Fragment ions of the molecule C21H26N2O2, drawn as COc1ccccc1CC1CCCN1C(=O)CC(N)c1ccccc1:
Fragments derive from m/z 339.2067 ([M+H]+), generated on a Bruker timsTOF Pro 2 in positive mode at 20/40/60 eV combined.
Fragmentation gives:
91.055|0.235 [C7H7+] 93.070|0.032 [C7H9+] 106.066|0.055 [C7H8N+] 121.065|0.292 [C8H9O+] 131.050|0.026 [C9H7O+] 147.081|0.035 [C10H11O+] 161.048|0.022 175.110|0.047 190.123|0.132 [C12H16NO+] 192.139|0.082 [C12H18NO+] 200.108|0.030 [C13H14NO+] 218.118|1.000 [C13H16NO2+] 234.150|0.165 [C14H20NO2+] 322.181|0.060 [C21H24NO2+] 339.208|0.060 [C21H27N2O2+]
CCS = 178.6
